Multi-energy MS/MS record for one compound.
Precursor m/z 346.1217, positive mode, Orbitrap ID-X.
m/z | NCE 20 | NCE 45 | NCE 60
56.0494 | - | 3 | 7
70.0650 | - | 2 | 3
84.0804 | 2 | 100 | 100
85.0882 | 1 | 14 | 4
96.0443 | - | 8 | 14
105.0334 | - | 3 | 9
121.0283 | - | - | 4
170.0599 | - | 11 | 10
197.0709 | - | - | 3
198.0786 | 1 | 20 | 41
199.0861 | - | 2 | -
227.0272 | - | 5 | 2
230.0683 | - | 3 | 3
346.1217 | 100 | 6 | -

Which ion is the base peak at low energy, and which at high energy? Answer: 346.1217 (C17H20N3O3S+) and 84.0804 (C5H10N+), respectively.
Adduct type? [M+H]+. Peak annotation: 198.0786 C12H10N2O+; 85.0882 C5H11N+; 84.0804 C5H10N+. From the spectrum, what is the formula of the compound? C17H19N3O3S. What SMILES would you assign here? O=C(Nc1cccnc1)c1cccc(S(=O)(=O)N2CCCCC2)c1.
